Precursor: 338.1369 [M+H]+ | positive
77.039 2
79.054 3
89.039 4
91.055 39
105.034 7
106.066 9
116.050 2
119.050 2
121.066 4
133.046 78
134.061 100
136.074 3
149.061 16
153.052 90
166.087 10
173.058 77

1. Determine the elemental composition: C18H18F3NO2
2. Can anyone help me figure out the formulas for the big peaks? 173.058 C9H8F3+, 166.087 C9H12NO2+, 149.061 C9H9O2+, 89.039 C7H5+, 79.054 C6H7+
3. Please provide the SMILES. COCc1cccc(C(=O)NC(C)c2ccc(C(F)(F)F)cc2)c1
4. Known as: 3-(methoxymethyl)-N-[(1R)-1-[4-(trifluoromethyl)phenyl]ethyl]benzamide
5. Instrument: Bruker timsTOF Pro 2
6. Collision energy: 40 eV
7. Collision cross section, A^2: 182.8
